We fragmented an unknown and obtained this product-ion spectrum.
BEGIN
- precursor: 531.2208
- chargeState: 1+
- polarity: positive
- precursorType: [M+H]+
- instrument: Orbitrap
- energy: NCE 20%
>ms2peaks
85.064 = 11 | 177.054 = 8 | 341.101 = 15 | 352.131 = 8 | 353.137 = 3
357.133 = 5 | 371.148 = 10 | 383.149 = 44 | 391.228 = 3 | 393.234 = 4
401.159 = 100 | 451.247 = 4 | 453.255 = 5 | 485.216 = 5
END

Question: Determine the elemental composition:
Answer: C28H34O10
Question: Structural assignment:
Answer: COc1cc2c(c(OC)c1OC)-c1c3cc4c(c1OCC(C)C(C)(O)C(=O)OC2C(C)(O)C(C)C3)OCO4
Question: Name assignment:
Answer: Gomisin D
Question: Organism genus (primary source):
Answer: Schisandra
